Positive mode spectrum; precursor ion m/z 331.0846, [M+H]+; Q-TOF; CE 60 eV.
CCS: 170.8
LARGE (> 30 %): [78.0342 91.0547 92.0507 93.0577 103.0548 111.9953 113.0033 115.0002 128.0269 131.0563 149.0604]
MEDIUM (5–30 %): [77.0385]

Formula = C17H15ClN2O3
Smiles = O=C(NC1CC1c1ccc2c(c1)OCCO2)c1ccncc1Cl
